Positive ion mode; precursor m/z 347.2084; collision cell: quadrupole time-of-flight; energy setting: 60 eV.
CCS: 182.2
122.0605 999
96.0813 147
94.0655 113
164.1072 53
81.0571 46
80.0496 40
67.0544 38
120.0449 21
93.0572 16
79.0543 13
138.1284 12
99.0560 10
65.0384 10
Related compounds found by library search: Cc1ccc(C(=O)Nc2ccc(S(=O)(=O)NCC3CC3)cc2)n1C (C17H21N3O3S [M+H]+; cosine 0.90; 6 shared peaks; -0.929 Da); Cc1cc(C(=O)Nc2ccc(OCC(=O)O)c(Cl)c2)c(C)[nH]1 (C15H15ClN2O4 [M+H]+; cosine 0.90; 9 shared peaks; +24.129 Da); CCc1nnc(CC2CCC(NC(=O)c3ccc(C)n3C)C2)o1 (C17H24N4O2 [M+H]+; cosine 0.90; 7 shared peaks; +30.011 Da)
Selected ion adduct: [M+H]+
Formula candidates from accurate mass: C18H26N4O3 (+1.8 ppm), C13H27ClN8O (+4.3 ppm), C16H25F3N4O (+8.9 ppm); 28 CHNOPSFCl formulas within 10 ppm
What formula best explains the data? C18H26N4O3
Key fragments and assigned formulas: 122.0605 C7H8NO+; 96.0813 C6H10N+; 94.0655 C6H8N+
Structural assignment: Cc1cc(C(=O)NC2COCC2Oc2cnn(C)c2)c(C)n1C(C)C
Record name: 2,5-dimethyl-N-[(3S,4S)-4-[(1-methyl-1H-pyrazol-4-yl)oxy]oxolan-3-yl]-1-(propan-2-yl)-1H-pyrrole-3-carboxamide
